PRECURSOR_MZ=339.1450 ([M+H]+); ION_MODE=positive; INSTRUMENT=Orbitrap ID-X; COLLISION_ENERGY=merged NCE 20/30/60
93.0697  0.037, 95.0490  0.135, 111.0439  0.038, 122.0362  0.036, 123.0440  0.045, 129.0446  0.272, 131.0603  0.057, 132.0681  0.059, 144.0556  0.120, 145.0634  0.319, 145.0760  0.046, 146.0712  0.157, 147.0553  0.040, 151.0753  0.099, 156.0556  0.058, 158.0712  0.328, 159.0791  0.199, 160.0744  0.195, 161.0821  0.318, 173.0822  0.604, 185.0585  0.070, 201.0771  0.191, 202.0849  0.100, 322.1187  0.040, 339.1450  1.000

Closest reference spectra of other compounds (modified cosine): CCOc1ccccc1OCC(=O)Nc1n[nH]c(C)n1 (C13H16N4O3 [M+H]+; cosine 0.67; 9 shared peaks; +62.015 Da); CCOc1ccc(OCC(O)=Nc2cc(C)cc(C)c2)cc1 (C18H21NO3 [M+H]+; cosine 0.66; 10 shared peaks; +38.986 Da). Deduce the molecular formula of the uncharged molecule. C18H18N4O3. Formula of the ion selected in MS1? C18H19N4O3+. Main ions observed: 173.0822 C9H9N4+; 158.0712 C9H8N3+; 145.0634 C8H7N3+. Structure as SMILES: CCOc1ccccc1OCC(=O)NN=C1N=C(N)c2ccccc21.
